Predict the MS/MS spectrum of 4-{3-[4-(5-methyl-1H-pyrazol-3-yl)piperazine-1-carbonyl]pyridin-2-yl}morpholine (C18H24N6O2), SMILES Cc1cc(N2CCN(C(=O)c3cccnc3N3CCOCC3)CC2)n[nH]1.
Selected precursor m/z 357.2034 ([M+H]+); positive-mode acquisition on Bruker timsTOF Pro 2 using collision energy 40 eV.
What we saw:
{"ms2": [[161.0713, 100, "C9H9N2O+"], [145.0767, 31, "C9H9N2+"], [191.0821, 27, "C10H11N2O2+"], [133.0766, 13, "C8H9N2+"], [92.0500, 5], [173.0725, 4, "C10H9N2O+"], [163.0866, 4, "C9H11N2O+"], [135.0555, 3, "C7H7N2O+"], [147.0559, 3, "C8H7N2O+"]]}
Collision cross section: 185.7
